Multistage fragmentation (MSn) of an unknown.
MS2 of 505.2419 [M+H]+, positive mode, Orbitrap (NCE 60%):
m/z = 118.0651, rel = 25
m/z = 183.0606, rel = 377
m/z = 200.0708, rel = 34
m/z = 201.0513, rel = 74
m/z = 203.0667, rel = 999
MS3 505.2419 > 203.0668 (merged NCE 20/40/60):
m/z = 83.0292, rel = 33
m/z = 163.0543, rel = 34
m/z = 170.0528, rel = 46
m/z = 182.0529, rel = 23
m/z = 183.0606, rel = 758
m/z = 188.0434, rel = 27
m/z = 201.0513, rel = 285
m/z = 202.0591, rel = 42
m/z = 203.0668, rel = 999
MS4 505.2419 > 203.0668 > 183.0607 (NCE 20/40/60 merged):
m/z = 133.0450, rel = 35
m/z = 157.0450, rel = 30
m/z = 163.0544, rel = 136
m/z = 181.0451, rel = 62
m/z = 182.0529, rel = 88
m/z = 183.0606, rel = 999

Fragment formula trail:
C29H31F2N4O2+ -(C16H22N4O2)-> C13H9F2+ -(FH)-> C13H8F+
1. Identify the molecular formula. C29H30F2N4O2
2. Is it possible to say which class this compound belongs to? Benzenoids > Benzene and substituted derivatives > Diphenylmethanes
3. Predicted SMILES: NC(CC(=O)N1CCN(C(c2ccc(F)cc2)c2ccc(F)cc2)CC1)C(=O)N1Cc2ccccc2C1
4. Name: 1G244
